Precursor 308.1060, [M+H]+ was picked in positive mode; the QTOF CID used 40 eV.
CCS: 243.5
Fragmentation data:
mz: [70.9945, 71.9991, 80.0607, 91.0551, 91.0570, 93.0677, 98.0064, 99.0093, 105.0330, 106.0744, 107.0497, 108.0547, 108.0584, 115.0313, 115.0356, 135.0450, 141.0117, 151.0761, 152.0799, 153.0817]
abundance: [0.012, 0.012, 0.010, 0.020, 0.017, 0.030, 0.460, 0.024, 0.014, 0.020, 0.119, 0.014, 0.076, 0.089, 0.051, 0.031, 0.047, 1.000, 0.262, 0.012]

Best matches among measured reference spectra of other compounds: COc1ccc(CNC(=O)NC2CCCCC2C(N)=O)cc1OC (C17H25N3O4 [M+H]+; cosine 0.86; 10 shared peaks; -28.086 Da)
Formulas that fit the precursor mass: C11H21ClF3NOS (+0.9 ppm), C14H17N3O3S (-1.1 ppm), C8H20Cl2FN5O2 (+3.0 ppm), C10H20ClF2NO5 (-3.5 ppm); 47 CHNOPSFCl formulas within 10 ppm
Write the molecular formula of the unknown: C14H17N3O3S
Identify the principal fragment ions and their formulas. 151.0761 C9H11O2+; 141.0117 C5H5N2OS+; 135.0450 C8H7O2+; 115.0313 C4H7N2S+; 107.0497 C7H7O+; 98.0064 C4H4NS+
Output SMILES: COc1ccc(CNC(=O)NCc2cscn2)cc1OC
Name: 1-[(3,4-dimethoxyphenyl)methyl]-3-[(1,3-thiazol-4-yl)methyl]urea
